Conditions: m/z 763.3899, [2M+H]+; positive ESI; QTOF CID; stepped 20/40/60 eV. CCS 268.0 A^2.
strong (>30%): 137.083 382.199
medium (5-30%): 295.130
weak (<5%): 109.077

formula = C19H23N7O2
fragments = 382.199 C19H24N7O2+; 295.130 C15H15N6O+; 137.083 C6H9N4+
groups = tertiary amine, benzene ring, morpholine
smiles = c1(CN2CCOCC2)ccc(-c2noc(C3Cn4cnnc4CN3C)n2)cc1
